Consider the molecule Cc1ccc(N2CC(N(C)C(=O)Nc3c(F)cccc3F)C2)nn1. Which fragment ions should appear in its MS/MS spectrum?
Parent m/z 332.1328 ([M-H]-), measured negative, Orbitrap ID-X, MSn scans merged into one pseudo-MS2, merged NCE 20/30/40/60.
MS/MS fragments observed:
m/z	Intensity	annotation
128.032	100	C6H4F2N-
88.019	34	C6H2N-
150.023	29
165.047	25	C8H6FN2O-
332.132	10	C16H16F2N5O-
185.052	6
108.026	6	C6H3FN-
108.056	3	C5H6N3-
312.126	3	C16H15FN5O-
130.017	2
